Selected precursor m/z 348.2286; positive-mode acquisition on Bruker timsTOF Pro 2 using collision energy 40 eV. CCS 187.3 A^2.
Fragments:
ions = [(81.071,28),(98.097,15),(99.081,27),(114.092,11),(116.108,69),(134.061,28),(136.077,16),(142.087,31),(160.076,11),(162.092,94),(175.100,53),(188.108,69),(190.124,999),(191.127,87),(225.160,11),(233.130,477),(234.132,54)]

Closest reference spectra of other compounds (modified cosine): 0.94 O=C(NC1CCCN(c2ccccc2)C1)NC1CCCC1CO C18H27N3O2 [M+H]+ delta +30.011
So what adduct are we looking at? [M+H]+
Candidate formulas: C19H29N3O3 (+1.2 ppm), C17H34NO4P (-3.5 ppm), C13H30N7O2P (+4.2 ppm), C19H29F4N (-6.6 ppm); 19 CHNOPSFCl formulas within 10 ppm
So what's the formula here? C19H29N3O3
Write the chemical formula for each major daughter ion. 233.130 C13H17N2O2+; 190.124 C12H16NO+; 162.092 C10H12NO+
Total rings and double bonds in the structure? 7
Tentative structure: C1C(NC(=O)N2CCC(C)C2CO)CCCN1c1cccc(OC)c1
